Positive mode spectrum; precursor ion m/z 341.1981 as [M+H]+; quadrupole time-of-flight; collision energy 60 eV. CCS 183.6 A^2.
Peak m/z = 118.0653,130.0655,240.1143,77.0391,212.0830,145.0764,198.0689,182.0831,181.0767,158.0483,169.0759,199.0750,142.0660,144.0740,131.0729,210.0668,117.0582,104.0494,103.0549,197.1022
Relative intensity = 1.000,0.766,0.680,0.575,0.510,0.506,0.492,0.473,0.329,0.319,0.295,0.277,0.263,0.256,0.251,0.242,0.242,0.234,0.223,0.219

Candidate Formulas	C14H27F3N4S (-0.1 ppm), C19H24N4O2 (+2.6 ppm), C16H28ClF3N2 (+4.4 ppm); 37 CHNOPSFCl formulas within 10 ppm
Formula	C19H24N4O2
Fragments	240.1143 C14H14N3O+, 212.0830 C12H10N3O+, 77.0391 C6H5+
Diagnostic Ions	77.0391 = phenyl
Rdbe	10
Smiles	Cc1c(C2CC2)nn(-c2ccccc2)c1NC(=O)N1CCCC(O)C1
